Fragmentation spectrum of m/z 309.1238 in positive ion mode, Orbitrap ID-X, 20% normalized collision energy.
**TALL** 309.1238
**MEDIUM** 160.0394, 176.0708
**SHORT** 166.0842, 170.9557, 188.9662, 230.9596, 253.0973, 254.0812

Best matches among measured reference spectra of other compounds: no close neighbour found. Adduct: [M+H]+. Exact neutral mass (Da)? 308.1161. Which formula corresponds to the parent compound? C18H16N2O3. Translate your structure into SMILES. CCC(=O)Nc1ccc(-c2nc3c(C)cccc3c(=O)o2)cc1.
